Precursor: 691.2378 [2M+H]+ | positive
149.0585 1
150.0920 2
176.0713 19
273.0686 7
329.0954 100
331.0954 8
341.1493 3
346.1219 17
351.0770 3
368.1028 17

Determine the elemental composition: C17H19N3O3S. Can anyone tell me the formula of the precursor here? C34H39N6O6S2+. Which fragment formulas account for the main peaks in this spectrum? 346.1219 C17H20N3O3S+, 329.0954 C17H17N2O3S+, 176.0713 C10H10NO2+. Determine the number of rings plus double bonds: 10. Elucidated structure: CCC(=O)Nc1cccc(C(=O)Nc2sc(C)c(C)c2C(N)=O)c1. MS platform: Bruker timsTOF Pro 2. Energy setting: 20/40/60 eV combined. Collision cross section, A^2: 253.9.
